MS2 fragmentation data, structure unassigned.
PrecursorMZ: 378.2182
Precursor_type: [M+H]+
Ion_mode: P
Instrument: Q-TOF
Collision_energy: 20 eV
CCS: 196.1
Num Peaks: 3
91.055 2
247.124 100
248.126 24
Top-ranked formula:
C23H27N3O2
SMILES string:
N(Cc1cn(Cc2ccccc2)nc1-c1ccccc1)CC1(O)CCOCC1
